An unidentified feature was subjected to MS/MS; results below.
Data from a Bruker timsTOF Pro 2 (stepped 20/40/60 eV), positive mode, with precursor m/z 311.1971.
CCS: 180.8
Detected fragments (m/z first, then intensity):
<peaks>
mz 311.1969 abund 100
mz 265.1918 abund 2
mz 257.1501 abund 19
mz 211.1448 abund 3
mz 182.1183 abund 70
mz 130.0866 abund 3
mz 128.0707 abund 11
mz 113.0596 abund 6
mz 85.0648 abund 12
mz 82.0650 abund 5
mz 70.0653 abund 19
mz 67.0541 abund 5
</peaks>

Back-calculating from [M+H]+, 311.1971 - 1.0073 yields a neutral mass of 310.1898 Da.
Of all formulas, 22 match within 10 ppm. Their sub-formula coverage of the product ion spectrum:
C9H26N8O2S -0.4 ppm, 100%
C16H26N2O4 +1.8 ppm, 100%
C9H23FN8O3 +6.8 ppm, 100%
Candidate C16H26N2O4 preferred (+1.8 ppm, RDBE 5); candidates such as C9H26N8O2S achieve the same coverage only with more heteroatom kinds.
So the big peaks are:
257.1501 C12H21N2O4+, loss of C4H6
211.1448 C11H19N2O2+, loss of C5H8O2
182.1183 C10H16NO2+, loss of C6H11NO2
128.0707 C6H10NO2+, loss of C10H17NO2
113.0596 C6H9O2+, loss of C10H18N2O2
85.0648 C5H9O+, loss of C11H18N2O3
82.0650 C5H8N+, loss of C11H19NO4
70.0653 C4H8N+, loss of C12H19NO4
67.0541 C5H7+, loss of C11H20N2O4
Substructure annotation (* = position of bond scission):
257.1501 *N(CC(=O)O)C1CC(NC(=O)C2CCCOC2)C1
113.0596 *C(=O)C1CCCOC1
85.0648 *C1CCCOC1
82.0650 *CN(*)CC1CC1
Candidate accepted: O=C(O)CN(CC1CC1)C1CC(NC(=O)C2CCCOC2)C1, C16H26N2O4.
